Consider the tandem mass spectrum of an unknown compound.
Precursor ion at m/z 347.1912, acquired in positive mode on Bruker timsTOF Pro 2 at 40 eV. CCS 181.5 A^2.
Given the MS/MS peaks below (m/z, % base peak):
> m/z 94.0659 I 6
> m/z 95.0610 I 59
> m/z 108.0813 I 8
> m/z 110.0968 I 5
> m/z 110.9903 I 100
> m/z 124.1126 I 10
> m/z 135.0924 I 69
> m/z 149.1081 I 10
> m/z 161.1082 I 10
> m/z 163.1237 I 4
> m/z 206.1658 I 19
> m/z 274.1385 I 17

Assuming [M+H]+, what neutral mass results? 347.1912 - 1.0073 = 346.1839 Da.
Mass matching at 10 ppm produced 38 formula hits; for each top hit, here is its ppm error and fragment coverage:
C15H27FN4O2S +0.1 ppm, 74%
C18H26N4OS +3.4 ppm, 80%
C15H30N4OS2 -6.3 ppm, 71%
Most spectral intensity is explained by C18H26N4OS; it sits at +3.4 ppm with RDBE 8.
Working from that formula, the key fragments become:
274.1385 C15H20N3S+, loss of C3H7NO
206.1658 C12H20N3+, loss of C6H7NOS
135.0924 C8H11N2+, loss of C10H16N2OS
110.9903 C5H3OS+, loss of C13H24N4
95.0610 C5H7N2+, loss of C13H20N2OS
Structural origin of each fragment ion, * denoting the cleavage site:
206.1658 *CC1CCCN(CC)C1c1cnn(C)c1
110.9903 *C(=O)c1cccs1
95.0610 *C(*)c1cnn(C)c1
What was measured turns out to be CCN1CCCC(CN(C)C(=O)c2cccs2)C1c1cnn(C)c1, i.e. C18H26N4OS.
Stereochemistry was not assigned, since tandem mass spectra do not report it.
